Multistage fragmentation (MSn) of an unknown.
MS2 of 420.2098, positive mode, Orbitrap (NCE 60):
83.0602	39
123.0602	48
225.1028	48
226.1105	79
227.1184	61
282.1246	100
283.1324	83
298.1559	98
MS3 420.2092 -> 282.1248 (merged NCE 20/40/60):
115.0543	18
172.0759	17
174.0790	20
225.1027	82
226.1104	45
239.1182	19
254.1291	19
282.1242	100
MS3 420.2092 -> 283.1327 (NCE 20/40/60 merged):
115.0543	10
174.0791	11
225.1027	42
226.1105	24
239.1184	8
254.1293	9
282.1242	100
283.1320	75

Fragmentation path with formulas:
C25H27FN3O2+ -(C9H11F)-> C16H16N3O2+
C25H27FN3O2+ -(C9H10F)-> C16H17N3O2+
1. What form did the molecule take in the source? [M+H]+
2. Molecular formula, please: C25H26FN3O2
3. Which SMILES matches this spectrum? COc1cc(C=C2CCCN(C(C)c3ccc(F)cc3)C2=O)ccc1-n1cnc(C)c1
